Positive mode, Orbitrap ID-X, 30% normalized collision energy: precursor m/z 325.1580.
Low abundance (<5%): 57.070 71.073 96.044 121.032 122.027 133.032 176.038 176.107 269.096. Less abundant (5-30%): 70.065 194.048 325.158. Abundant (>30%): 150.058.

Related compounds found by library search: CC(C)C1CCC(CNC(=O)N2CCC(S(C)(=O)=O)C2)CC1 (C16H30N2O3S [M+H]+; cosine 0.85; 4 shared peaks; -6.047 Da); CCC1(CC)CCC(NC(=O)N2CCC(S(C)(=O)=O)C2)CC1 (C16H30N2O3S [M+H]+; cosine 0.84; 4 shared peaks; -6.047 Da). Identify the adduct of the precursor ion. [M+H]+. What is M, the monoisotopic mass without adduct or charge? 324.1508. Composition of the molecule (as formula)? C16H24N2O3S. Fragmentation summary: 176.038 C6H10NO3S+; 150.058 C5H12NO2S+; 70.065 C4H8N+. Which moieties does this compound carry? sulfone; urea; benzene ring; pyrrolidine. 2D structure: CC(C)(C)c1ccc(NC(=O)N2CCC(S(C)(=O)=O)C2)cc1.
